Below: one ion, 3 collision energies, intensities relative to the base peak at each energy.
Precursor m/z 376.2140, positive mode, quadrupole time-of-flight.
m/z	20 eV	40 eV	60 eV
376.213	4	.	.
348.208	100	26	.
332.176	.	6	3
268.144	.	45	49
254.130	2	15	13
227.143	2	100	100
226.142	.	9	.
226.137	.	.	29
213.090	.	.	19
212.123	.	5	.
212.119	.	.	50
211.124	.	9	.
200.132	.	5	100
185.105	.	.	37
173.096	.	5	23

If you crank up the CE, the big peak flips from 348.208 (C22H26N3O+) to 200.132 (C13H16N2+).
{"adduct": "[M+H]+", "formula": "C22H25N5O", "smiles": "C#CCCC1(CCC(=O)Nc2cccc(-c3cn4c(n3)C(C)CCC4)c2)N=N1"}
